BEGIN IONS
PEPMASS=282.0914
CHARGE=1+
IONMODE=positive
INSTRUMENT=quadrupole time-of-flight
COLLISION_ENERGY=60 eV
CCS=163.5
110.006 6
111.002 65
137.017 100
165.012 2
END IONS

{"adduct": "[M+H]+", "formula": "C12H15N3O3S", "precursor_ion": "C12H16N3O3S+", "fragments": "137.017 C6H5N2S+", "groups": "ester; amide; methoxy; imidazole; thiazole", "name": "methyl 2-(2-{imidazo[2,1-b][1,3]thiazol-6-yl}acetamido)-2-methylpropanoate", "smiles": "COC(=O)C(C)(C)NC(=O)Cc1cn2ccsc2n1"}
